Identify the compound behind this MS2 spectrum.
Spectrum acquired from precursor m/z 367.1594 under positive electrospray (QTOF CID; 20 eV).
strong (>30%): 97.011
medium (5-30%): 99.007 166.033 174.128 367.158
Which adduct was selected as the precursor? [M+H]+
Assigned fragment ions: 174.128 C12H16N+, 97.011 C5H5S+
Seeing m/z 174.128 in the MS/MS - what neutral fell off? C8H7N3OS
MolecularFormula: C20H22N4OS
Degrees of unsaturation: 12
Functional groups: amide; benzene ring; thiophene
Structural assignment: CC(C)c1cccc2c1CCN(C(=O)c1cn(Cc3cccs3)nn1)C2
